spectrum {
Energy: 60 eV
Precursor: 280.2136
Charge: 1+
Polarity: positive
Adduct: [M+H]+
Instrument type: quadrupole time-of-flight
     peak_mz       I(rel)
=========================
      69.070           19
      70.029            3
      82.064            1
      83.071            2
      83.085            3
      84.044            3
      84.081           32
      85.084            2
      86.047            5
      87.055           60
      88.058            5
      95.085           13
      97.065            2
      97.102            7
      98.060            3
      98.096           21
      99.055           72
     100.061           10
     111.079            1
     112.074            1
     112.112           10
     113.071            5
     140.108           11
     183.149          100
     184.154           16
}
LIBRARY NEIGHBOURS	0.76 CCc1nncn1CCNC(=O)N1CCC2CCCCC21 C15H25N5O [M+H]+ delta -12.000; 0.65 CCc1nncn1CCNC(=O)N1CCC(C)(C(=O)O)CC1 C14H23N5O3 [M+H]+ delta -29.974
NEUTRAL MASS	279.2059
CANDIDATE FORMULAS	C14H25N5O (+1.5 ppm), C11H26FN5O2 (-2.6 ppm), C12H30N3O2P (-4.4 ppm); 5 CHNOPSFCl formulas within 10 ppm
FORMULA	C14H25N5O
SMILES	CCc1nncn1CCNC(=O)N1CCCC(C)CC1
